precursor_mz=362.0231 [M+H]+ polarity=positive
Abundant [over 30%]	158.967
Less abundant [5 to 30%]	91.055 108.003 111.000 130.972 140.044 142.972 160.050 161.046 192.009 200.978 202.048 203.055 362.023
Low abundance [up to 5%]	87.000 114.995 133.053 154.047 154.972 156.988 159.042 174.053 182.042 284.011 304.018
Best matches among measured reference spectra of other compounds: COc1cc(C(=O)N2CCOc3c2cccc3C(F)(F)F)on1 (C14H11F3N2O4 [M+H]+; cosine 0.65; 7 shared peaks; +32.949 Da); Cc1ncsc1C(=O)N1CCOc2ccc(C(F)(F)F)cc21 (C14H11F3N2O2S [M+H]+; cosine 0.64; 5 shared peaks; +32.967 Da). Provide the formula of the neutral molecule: C15H11ClF3NO2S. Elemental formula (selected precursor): C15H12ClF3NO2S+. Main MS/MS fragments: 202.048 C9H7F3NO+, 200.978 C8H6ClO2S+, 142.972 C6H4ClS+, 130.972 C5H4ClS+, 111.000 C6H4Cl+. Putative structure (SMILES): O=C(CS(=O)c1ccc(Cl)cc1)Nc1ccc(C(F)(F)F)cc1. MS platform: Bruker timsTOF Pro 2. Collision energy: 20/40/60 eV combined. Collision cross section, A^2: 175.3.
